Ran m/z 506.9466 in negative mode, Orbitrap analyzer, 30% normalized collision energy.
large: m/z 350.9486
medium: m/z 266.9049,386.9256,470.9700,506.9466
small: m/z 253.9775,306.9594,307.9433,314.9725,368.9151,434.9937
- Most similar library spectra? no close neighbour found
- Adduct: [M-H]-
- Exact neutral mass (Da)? 507.9551
- Give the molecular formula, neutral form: C22H12Cl4N2O4
- Give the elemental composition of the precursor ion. C22H11Cl4N2O4-
- Which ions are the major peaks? 470.9700 C22H10Cl3N2O4-, 386.9256 C15H7Cl4N2O2-, 266.9049 C8H3Cl4N2-
- Putative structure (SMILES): O=C(c1ccccc1O)c1[nH]c(Cl)c(Cl)c1-n1c(C(=O)c2ccccc2O)cc(Cl)c1Cl
- Substance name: Marinopyrrole A
- Most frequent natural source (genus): Streptomyces
